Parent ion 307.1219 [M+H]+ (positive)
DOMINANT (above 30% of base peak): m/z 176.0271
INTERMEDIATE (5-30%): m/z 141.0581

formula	C16H19ClN2O2
precursor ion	C16H20ClN2O2+
fragments	176.0271 C10H7ClN+; 141.0581 C10H7N+
smiles	COC1CC(CO)N(Cc2ccc(Cl)c3cccnc23)C1
instrument	Bruker timsTOF Pro 2
collision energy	40 eV
